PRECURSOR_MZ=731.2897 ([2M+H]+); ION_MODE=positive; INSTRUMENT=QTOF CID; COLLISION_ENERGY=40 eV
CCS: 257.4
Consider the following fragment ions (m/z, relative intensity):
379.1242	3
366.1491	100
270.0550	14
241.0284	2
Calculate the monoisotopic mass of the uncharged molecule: 365.1409
Parent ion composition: C34H47N6O8S2+
Q: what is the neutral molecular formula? C17H23N3O4S
Rings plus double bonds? 8
Q: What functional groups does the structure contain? carboxylic acid; amide; lactam; thiazole
Annotation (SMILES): O=C(O)c1csc(CNC(=O)C2CC(=O)N(C3CCCCCC3)C2)n1
